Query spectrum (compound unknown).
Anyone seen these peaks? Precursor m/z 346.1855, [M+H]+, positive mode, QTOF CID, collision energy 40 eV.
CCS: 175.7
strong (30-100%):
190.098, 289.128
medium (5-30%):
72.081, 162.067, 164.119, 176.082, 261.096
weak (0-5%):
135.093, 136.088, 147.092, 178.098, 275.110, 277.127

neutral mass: 345.1776
fragments: 289.128 C12H16F3N4O+; 261.096 C10H12F3N4O+; 190.098 C10H12N3O+; 162.067 C8H8N3O+; 72.081 C4H10N+
formula: C15H22F3N5O
rdbe: 6
smiles: CN1CCCN(c2ccc(CNC(=O)NCC(F)(F)F)cn2)CC1
